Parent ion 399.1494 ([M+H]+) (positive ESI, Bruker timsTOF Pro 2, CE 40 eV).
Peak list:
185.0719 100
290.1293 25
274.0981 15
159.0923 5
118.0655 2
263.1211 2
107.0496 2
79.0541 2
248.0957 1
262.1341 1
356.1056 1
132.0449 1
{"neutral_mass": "398.1413", "precursor_ion": "C20H23N4O3S+", "fragments": "290.1293 C18H16N3O+, 274.0981 C17H12N3O+, 185.0719 C11H9N2O+, 159.0923 C10H11N2+", "formula": "C20H22N4O3S", "rdbe": "12", "groups": "amide, sulfonamide, benzene ring, pyrazole", "smiles": "Cc1ccc(NC(=O)c2cnn(-c3ccccc3)c2C)cc1S(=O)(=O)N(C)C"}
